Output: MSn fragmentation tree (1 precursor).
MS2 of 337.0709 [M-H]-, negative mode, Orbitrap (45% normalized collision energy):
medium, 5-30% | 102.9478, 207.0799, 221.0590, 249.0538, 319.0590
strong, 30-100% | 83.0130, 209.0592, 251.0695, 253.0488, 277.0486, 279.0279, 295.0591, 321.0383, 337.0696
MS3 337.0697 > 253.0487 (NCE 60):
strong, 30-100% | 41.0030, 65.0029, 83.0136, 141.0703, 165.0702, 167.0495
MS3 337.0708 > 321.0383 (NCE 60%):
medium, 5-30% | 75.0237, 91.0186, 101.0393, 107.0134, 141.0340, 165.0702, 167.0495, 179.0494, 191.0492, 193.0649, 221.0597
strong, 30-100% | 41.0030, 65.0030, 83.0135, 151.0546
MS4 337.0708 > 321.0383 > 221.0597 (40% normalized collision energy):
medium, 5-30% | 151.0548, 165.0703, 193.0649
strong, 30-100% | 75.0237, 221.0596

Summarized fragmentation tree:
C19H13O6- -(C4H4O2)-> C15H9O4-
C19H13O6- -(CH4)-> C18H9O6-
Molecular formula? C19H14O6
Canonical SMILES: c1(O)c(C(C)=O)c(O)c2c(-c3ccccc3)cc(=O)oc2c1C(C)=O
